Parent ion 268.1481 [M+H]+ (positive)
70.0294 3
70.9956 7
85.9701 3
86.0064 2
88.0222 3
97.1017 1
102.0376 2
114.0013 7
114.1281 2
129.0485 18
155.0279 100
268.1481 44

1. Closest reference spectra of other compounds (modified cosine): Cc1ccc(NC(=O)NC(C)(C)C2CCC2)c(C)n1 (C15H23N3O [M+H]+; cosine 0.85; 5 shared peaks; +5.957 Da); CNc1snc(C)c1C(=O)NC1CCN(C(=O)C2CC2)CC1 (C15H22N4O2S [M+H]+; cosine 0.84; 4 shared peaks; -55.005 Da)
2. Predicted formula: C13H21N3OS
3. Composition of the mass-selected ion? C13H22N3OS+
4. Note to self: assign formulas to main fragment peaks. 155.0279 C6H7N2OS+; 129.0485 C5H9N2S+
5. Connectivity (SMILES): Cc1nc(C)c(NC(=O)NCC2(C)CCCC2)s1
6. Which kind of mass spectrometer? Bruker timsTOF Pro 2
7. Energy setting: 20/40/60 eV combined
8. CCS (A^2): 171.0
